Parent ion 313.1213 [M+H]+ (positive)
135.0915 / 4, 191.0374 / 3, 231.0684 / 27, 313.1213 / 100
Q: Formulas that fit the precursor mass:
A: C17H17ClN4 (-0.5 ppm), C7H15ClF2N10 (+0.8 ppm), C12H14F2N6O2 (-1.9 ppm), C22H16O2 (-3.2 ppm), C15H21O5P (+4.4 ppm); 25 CHNOPSFCl formulas within 5 ppm
Q: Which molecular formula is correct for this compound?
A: C17H17ClN4
Q: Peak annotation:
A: 231.0684 C13H12ClN2+; 135.0915 C8H11N2+
Q: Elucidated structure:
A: Cc1cnn(CC2CN(c3ccc4cc(Cl)ccc4n3)C2)c1
Q: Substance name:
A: 6-chloro-2-{3-[(4-methyl-1H-pyrazol-1-yl)methyl]azetidin-1-yl}quinoline
Q: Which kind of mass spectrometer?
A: Orbitrap ID-X
Q: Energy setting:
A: 20% (normalized)
